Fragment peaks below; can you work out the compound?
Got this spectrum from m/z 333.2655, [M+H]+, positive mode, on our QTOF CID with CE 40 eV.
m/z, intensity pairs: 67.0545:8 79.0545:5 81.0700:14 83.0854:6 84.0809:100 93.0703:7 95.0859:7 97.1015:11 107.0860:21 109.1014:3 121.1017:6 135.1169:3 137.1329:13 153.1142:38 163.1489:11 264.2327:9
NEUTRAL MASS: 332.2576
FRAGMENTS: 153.1142 C7H13N4+, 137.1329 C10H17+, 107.0860 C8H11+, 84.0809 C5H10N+, 81.0700 C6H9+
FORMULA: C19H32N4O
RDBE: 6
SMILES: CC(C)(C)C1CCC(CC(=O)N2CCC(n3cncn3)CC2)CC1
